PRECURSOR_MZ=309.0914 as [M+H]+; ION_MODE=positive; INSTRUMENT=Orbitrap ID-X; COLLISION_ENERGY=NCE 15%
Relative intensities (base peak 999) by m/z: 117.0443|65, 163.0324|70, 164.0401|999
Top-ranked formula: C15H12N6S
Any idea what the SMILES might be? Cn1c(Sc2nnnn2-c2ccccc2)nc2ccccc21
Compound: 1-methyl-2-[(1-phenyl-1H-tetraazol-5-yl)sulfanyl]-1H-benzimidazole
